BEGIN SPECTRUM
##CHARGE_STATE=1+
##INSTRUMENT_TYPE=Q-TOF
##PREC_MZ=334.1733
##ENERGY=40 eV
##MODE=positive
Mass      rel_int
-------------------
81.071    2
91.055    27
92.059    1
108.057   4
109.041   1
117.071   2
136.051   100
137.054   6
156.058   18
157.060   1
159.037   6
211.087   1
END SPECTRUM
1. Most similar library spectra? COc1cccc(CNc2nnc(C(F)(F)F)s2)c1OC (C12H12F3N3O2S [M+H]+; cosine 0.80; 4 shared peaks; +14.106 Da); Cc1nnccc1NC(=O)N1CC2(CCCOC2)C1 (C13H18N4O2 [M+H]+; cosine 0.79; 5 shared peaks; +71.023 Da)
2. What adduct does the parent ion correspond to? [M+H]+
3. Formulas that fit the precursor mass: C18H21F2N3O (+2.3 ppm), C13H27F3NO3P (-6.1 ppm), C13H24FN5O2S (+7.7 ppm); 32 CHNOPSFCl formulas within 10 ppm
4. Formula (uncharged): C18H21F2N3O
5. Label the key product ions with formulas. 159.037 C6H5F2N2O+, 156.058 C6H7FN3O+, 136.051 C6H6N3O+
6. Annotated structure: Cn1ncc(C(=O)NC2CCCC2Cc2ccccc2)c1C(F)F
